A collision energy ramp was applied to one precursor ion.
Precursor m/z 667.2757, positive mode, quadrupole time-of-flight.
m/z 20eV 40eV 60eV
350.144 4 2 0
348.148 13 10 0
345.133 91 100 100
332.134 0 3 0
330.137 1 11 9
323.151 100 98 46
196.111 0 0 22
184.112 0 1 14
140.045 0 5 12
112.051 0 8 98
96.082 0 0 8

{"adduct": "[2M+Na]+", "formula": "C18H18N4O2", "smiles": "CN(C(=O)Cn1ncn(C)c1=O)c1ccccc1-c1ccccc1", "name": "N-{[1,1'-biphenyl]-2-yl}-N-methyl-2-(4-methyl-5-oxo-4,5-dihydro-1H-1,2,4-triazol-1-yl)acetamide"}
